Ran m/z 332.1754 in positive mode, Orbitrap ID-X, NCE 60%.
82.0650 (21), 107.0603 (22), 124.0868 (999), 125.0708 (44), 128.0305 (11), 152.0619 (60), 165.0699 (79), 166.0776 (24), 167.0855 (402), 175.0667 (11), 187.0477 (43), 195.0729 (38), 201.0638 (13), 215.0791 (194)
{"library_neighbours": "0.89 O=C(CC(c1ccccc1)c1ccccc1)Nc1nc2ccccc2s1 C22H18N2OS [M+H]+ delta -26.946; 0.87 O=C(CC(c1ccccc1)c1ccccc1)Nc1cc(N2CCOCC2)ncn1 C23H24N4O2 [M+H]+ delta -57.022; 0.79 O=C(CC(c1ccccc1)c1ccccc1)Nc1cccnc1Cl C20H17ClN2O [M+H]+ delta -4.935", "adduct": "[M+H]+", "neutral_mass": "331.1685", "formula": "C21H21N3O", "fragments": "167.0855 C13H11+; 165.0699 C13H9+; 124.0868 C6H10N3+", "groups": "amide, benzene ring, pyrimidine", "smiles": "Cc1cc(C)nc(NC(=O)CC(c2ccccc2)c2ccccc2)n1"}
